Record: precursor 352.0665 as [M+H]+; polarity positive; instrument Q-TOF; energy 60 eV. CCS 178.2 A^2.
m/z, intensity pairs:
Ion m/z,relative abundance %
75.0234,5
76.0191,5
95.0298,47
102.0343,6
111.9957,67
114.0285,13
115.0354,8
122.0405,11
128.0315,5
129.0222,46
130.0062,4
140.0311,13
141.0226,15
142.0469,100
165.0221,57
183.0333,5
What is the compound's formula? C16H12ClF2N3O2. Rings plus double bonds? 11. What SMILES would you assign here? O=C(Nc1ccc(Cl)cn1)C1CC(=O)N(c2ccc(F)cc2F)C1.
